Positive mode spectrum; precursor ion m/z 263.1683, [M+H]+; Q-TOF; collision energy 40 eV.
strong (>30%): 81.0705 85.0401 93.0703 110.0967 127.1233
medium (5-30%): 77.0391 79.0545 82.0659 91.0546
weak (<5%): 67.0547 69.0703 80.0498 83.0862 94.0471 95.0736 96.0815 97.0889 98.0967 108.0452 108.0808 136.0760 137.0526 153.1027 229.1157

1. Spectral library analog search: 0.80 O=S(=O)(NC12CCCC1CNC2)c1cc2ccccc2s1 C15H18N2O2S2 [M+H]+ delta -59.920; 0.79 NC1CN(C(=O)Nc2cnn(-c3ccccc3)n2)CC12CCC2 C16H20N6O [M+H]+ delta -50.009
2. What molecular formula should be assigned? C11H20F2N4O
3. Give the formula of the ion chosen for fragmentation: C11H21F2N4O+
4. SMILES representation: NCC(F)(F)CNC(=O)N1CC(N)C2(CCC2)C1
5. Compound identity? 8-amino-N-(3-amino-2,2-difluoropropyl)-6-azaspiro[3.4]octane-6-carboxamide
